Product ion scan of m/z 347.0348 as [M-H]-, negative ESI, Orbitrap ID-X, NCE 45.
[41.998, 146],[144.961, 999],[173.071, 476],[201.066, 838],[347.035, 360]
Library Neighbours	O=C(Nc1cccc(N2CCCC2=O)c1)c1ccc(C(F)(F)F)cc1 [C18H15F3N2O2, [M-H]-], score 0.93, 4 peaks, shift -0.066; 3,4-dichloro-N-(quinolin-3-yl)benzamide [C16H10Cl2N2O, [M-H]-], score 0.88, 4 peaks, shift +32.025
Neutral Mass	348.0432
Candidate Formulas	C15H9F5O4 (-0.1 ppm), C12H13FN2O7S (-1.9 ppm), C17H14Cl2N2O2 (-3.3 ppm); 67 CHNOPSFCl formulas within 5 ppm
Formula	C17H14Cl2N2O2
Fragments	201.066 C11H9N2O2-, 173.071 C10H9N2O-, 144.961 C6H3Cl2-, 41.998 CNO-
Diagnostic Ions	41.998 = cyanate
Smiles	O=C(Nc1ccc(N2CCCC2=O)cc1)c1ccc(Cl)c(Cl)c1
